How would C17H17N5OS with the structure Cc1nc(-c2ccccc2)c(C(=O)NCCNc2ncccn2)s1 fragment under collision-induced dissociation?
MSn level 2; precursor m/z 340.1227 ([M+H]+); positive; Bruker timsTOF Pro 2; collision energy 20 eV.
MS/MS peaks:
strong (>30%): 202.033 [C11H8NOS+] 340.123 [C17H18N5OS+]
medium (5-30%): 165.078 [C7H9N4O+] 204.031 245.075 [C13H13N2OS+] 322.111 [C17H16N5S+]
weak (<5%): 122.072 [C6H8N3+] 176.053 [C10H10NS+]
